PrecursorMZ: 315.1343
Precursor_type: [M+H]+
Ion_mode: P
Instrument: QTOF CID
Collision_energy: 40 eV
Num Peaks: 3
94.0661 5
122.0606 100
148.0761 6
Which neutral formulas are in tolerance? C9H20ClFN6O3 (+0.3 ppm), C17H18N2O4 (+1.2 ppm), C14H22N2O4S (-9.6 ppm); 48 CHNOPSFCl formulas within 10 ppm
What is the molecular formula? C17H18N2O4
Any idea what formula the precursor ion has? C17H19N2O4+
Assign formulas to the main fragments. 148.0761 C9H10NO+; 122.0606 C7H8NO+; 94.0661 C6H8N+
Structure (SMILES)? c1ccc2c(c1)OCCN(C(=O)c1ccc(C)n1C)C2C(=O)O
